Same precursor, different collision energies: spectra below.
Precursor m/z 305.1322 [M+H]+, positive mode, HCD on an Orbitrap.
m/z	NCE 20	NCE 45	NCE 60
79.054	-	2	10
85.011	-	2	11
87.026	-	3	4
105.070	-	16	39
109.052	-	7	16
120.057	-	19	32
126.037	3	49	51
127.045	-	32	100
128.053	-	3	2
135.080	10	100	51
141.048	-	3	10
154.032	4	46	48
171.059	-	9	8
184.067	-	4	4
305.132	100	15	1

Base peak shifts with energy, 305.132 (C16H21N2O2S+) first, then 127.045 (C6H9NS+) at the top of the ramp.
Question: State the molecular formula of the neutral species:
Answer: C16H20N2O2S
Question: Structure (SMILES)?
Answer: COc1ccc(CCNC(=O)Cc2sc(C)nc2C)cc1
